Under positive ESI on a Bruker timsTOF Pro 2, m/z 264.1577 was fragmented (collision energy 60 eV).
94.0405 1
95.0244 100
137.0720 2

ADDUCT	[M+H]+
FORMULA	C11H17N7O
FRAGMENTS	95.0244 C4H3N2O+
RDBE	7
NAME	1-(propan-2-yl)-N-[2-(1H-1,2,3,4-tetrazol-5-yl)propan-2-yl]-1H-pyrazole-3-carboxamide
SMILES	CC(C)n1ccc(C(=O)NC(C)(C)c2nnn[nH]2)n1
